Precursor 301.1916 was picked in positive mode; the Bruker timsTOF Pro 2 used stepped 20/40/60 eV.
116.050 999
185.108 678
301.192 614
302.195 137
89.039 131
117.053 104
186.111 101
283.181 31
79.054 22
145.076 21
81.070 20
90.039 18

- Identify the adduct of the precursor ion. [M+H]+
- Formulas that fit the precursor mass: C18H24N2O2 (+1.8 ppm), C13H24F4N2O (+6.2 ppm), C16H23F3N2 (+10.0 ppm); 17 CHNOPSFCl formulas within 10 ppm
- What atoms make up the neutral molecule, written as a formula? C18H24N2O2
- Which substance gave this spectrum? 4-{[2-(4-hydroxy-4-methyloxan-3-yl)pyrrolidin-1-yl]methyl}benzonitrile
- Propose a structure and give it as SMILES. CC1(O)CCOCC1C1CCCN1Cc1ccc(C#N)cc1
